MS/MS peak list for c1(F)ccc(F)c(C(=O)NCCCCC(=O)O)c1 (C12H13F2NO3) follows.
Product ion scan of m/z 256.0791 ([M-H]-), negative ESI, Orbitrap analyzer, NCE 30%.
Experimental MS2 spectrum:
pico 113.0202 intens. 100.0 [C6H3F2-], pico 41.9980 intens. 71.8 [CNO-], pico 256.0781 intens. 13.6 [C12H12F2NO3-], pico 142.0503 intens. 13.1 [C6H8NO3-], pico 98.0605 intens. 10.5 [C5H8NO-], pico 93.0140 intens. 7.3 [C6H2F-], pico 218.0610 intens. 4.8 [C12H9FNO2-]
